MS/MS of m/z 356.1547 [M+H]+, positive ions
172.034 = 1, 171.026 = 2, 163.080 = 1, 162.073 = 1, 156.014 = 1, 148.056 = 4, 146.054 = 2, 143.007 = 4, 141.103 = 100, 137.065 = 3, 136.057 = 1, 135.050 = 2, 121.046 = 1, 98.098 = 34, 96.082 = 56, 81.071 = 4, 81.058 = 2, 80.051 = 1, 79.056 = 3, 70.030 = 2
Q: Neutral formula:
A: C17H23ClFN3O2
Q: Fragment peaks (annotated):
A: 141.103 C7H13N2O+, 98.098 C6H12N+, 96.082 C6H10N+
Q: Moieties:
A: secondary amine; urea; benzene ring; piperidine; morpholine; aryl fluoride; aryl chloride
Q: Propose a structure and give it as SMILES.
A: O=C(NCC1CCCNC1)N1CCOC(c2ccc(F)c(Cl)c2)C1
Q: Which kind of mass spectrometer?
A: Bruker timsTOF Pro 2
Q: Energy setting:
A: 60 eV
Q: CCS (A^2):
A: 174.6
